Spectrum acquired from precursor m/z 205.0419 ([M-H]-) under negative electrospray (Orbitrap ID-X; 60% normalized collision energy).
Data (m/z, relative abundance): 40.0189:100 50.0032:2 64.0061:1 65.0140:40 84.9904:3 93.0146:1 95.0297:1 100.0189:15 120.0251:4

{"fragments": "65.0140 C3HN2-", "formula": "C10H7FN2O2", "rdbe": "8", "smiles": "n1[nH]c(C(=O)O)cc1-c1ccc(F)cc1"}
